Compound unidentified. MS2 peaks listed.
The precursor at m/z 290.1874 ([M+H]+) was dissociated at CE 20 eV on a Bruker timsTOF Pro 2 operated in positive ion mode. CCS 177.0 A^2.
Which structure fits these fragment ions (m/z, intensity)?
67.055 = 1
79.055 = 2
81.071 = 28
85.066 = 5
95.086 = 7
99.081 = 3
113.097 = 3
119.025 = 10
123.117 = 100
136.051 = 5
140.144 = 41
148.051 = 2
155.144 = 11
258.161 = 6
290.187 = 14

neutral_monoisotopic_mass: 289.1790
Give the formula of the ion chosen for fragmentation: C16H24N3O2+
Major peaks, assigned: 258.161 C15H20N3O+, 155.144 C10H19O+, 140.144 C9H18N+, 136.051 C6H6N3O+, 123.117 C9H15+, 119.025 C6H3N2O+, 95.086 C7H11+, 81.071 C6H9+
The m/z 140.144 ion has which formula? C9H18N+
Neutral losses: CH4O (methanol) to 258.161
Elemental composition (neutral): C16H23N3O2
What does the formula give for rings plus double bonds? 7
What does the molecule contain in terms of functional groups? amide; methoxy; nitrile
Any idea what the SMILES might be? CCC1(CC)C(NC(=O)c2c[nH]c(C#N)c2)C(C)C1OC
Title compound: 5-cyano-N-(2,2-diethyl-3-methoxy-4-methylcyclobutyl)-1H-pyrrole-3-carboxamide
